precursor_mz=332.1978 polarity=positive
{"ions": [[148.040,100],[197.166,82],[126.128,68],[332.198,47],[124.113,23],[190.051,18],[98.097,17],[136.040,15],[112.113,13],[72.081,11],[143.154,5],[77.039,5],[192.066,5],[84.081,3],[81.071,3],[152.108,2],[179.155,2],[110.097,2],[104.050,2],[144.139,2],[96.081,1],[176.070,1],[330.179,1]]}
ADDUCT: [M+H]+
NEUTRAL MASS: 331.1896
FORMULA: C18H25N3O3
DIAGNOSTIC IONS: 77.039 = phenyl
SMILES: CCN1CCCC(CNC(=O)CCn2c(=O)oc3ccccc32)C1
INSTRUMENT: Bruker timsTOF Pro 2
COLLISION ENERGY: 40 eV
CCS: 174.8
